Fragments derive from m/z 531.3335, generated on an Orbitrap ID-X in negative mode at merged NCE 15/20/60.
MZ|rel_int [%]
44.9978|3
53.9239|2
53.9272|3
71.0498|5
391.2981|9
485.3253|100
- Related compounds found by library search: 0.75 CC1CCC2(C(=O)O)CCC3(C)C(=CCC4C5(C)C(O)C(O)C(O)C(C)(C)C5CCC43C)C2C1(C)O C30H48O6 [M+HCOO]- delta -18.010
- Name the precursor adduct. [M+HCOO]-
- What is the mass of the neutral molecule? 486.3345
- Formula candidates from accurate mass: C27H47FO6 (-0.8 ppm), C30H46O5 (+1.6 ppm), C17H47N10O2PS (+2.3 ppm), C23H49ClF2N4S (+3.8 ppm), C20H45ClF2N8O (-4.1 ppm); 36 CHNOPSFCl formulas within 5 ppm
- What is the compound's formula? C30H46O5
- Determine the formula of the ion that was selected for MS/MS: C31H47O7-
- Double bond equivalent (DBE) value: 8
- Superclass/class: Lipids and lipid-like molecules > Prenol lipids > Triterpenoids
- NPClassifier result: Terpenoids; Triterpenoids; Oleanane triterpenoids
- Chemical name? 1-oxo-3beta,23-dihydroxyolean-12-en-28-oic acid
- SMILES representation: O=C(O)C12CCC(C)(C)CC1C1=CCC3C4(C)C(=O)CC(O)C(C)(CO)C4CCC3(C)C1(C)CC2
- What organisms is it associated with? Juglans regia
